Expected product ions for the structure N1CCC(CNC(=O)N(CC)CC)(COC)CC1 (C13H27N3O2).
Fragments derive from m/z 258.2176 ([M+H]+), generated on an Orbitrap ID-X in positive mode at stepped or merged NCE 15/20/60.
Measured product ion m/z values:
strong (>30%): 153.1021 [C8H13N2O+] 185.1286 [C9H17N2O2+]
medium (5-30%): 44.0495 [C2H6N+] 72.0443 [C3H6NO+] 74.0964 [C4H12N+] 81.0698 [C6H9+] 110.0963 [C7H12N+] 258.2179 [C13H28N3O2+]
weak (<5%): 42.0339 [C2H4N+] 44.0131 [CH2NO+] 82.0650 [C5H8N+] 142.1225 [C8H16NO+]
